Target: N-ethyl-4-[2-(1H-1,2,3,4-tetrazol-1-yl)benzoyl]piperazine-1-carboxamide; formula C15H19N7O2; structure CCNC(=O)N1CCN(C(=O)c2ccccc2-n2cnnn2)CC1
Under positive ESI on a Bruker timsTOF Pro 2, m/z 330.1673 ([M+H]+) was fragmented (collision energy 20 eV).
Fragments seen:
<peaks>
    87.092(260)
    113.072(85)
    117.046(26)
    145.041(999)
    146.061(54)
    162.067(109)
    188.083(762)
    214.099(262)
    231.125(669)
    257.104(294)
    259.131(224)
    330.168(30)
</peaks>
CCS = 168.2
